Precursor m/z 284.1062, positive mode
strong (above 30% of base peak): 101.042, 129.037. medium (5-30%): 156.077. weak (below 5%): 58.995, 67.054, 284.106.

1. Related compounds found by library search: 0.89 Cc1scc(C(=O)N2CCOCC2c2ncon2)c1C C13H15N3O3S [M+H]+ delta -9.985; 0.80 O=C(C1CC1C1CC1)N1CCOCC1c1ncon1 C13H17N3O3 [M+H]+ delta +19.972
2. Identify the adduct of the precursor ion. [M+H]+
3. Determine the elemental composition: C12H17N3O3S
4. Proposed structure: O=C(O)c1cc(CCNC(=O)C2CCSCC2)[nH]n1
5. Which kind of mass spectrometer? Orbitrap ID-X
6. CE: NCE 30
